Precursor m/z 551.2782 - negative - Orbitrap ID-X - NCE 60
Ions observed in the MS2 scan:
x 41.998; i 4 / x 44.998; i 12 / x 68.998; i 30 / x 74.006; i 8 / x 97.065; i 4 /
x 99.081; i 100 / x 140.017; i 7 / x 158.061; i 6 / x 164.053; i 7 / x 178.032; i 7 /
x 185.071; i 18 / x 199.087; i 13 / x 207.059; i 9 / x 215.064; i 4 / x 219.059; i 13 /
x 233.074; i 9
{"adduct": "[M+HCOO]-", "formula": "C27H42N2O5S", "class": "Macrolides and analogues / Epothilones and analogues", "smiles": "CC(=Cc1csc(C)n1)C1CC2OC2(C)CCCC(C)C(O)C(C)C(=O)C(C)(C)C(O)CC(=O)N1", "name": "Ixabepilone"}
